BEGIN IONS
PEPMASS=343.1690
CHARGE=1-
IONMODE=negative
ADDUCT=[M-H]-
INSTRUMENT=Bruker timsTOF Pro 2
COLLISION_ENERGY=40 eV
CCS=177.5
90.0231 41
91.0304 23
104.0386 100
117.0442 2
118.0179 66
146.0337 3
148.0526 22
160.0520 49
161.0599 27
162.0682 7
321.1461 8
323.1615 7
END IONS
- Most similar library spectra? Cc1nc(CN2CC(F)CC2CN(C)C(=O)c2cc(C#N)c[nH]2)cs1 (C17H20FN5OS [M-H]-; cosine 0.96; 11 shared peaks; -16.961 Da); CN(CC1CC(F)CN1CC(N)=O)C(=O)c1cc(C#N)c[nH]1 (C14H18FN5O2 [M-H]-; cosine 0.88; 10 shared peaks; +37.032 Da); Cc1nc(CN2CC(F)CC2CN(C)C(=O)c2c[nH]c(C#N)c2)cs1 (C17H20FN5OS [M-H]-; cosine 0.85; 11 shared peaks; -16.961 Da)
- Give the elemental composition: C17H21FN6O
- Key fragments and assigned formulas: 160.0520 C8H6N3O-; 148.0526 C7H6N3O-; 91.0304 C5H3N2-
- How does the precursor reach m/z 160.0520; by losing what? C9H14FN3
- Rings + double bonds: 10
- Functional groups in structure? amide; tertiary amine; nitrile; pyrrolidine; pyrazole
- What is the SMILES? CN(CC1CC(F)CN1Cc1cnn(C)c1)C(=O)c1cc(C#N)c[nH]1
